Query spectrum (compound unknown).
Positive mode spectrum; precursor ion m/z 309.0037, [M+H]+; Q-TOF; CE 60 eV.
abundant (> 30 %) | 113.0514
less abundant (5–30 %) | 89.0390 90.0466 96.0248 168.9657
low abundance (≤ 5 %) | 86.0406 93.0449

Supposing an [M+H]+ ion, M works out to 309.0037 - 1.0073 = 307.9964 Da.
The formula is C13H10BrFN2O (+1.2 ppm, RDBE 9).
Fragment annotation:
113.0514 C5H6FN2+, loss of C8H5BrO
96.0248 C5H3FN+, loss of C8H8BrNO
90.0466 C7H6+, loss of C6H5BrFN2O
89.0390 C7H5+, loss of C6H6BrFN2O
Interpreted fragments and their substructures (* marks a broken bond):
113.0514 *Nc1ccncc1F
96.0248 *c1ccncc1F
90.0466 *Cc1ccccc1*
89.0390 *Cc1ccccc1*
Pretty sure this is 2-(2-bromophenyl)-N-(3-fluoropyridin-4-yl)acetamide, C13H10BrFN2O, SMILES O=C(Cc1ccccc1Br)Nc1ccncc1F.
Positional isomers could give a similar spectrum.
